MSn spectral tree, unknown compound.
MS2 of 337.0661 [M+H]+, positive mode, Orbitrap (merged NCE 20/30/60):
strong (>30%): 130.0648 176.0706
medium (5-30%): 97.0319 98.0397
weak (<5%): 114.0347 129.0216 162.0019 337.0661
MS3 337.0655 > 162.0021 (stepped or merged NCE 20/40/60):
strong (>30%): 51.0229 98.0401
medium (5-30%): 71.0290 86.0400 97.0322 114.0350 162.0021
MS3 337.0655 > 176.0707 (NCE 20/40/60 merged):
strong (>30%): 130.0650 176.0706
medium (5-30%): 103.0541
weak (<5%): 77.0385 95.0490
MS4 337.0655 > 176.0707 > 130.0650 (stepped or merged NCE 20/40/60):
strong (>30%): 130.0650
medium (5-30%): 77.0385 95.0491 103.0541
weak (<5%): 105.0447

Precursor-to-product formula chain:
C15H14FN2O4S+ -(C10H9NO2)-> C5H5FNO2S+
C15H14FN2O4S+ -(C5H4FNO2S)-> C10H10NO2+ -(CH2O2)-> C9H8N+
- Top-ranked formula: C15H13FN2O4S
- Resolved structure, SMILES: O=C(O)C1Cc2ccccc2CN1S(=O)(=O)c1cncc(F)c1
